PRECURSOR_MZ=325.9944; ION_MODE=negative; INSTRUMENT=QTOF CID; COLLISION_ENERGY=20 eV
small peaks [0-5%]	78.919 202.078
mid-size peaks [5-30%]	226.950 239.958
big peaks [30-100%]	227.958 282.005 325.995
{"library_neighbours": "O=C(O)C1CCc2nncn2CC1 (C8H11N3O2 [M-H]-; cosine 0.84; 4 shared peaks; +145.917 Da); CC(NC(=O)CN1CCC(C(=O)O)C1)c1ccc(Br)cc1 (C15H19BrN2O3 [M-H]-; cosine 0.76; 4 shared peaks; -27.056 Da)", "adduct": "[M-H]-", "formula": "C12H11BrFN3O2", "fragments": "282.005 C11H10BrFN3-, 239.958 C8H4BrFN3-, 227.958 C7H4BrFN3-", "smiles": "O=C(CC1COC1)Nc1nc2cc(Br)c(F)cc2[nH]1", "name": "N-(5-bromo-6-fluoro-1H-1,3-benzodiazol-2-yl)-2-(oxetan-3-yl)acetamide"}
